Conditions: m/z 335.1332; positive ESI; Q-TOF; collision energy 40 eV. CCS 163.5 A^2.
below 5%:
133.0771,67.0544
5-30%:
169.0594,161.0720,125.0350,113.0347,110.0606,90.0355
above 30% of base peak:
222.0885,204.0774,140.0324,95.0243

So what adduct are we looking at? [M+H]+
What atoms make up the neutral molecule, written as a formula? C13H17F3N4O3
Compound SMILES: CN(CC(F)(F)F)C(=O)N1CCC(n2ccc(C(=O)O)n2)CC1
